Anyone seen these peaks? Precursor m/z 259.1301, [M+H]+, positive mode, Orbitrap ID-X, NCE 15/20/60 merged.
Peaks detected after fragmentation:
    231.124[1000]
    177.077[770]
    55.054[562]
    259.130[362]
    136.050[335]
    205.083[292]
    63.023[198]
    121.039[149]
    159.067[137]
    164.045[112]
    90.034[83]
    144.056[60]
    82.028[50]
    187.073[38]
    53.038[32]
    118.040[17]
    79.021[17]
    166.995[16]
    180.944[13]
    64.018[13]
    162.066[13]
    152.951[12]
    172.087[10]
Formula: C12H14N6O
Smiles: CN(C(=O)c1ccc(-c2nn[nH]n2)cn1)C1CCC1
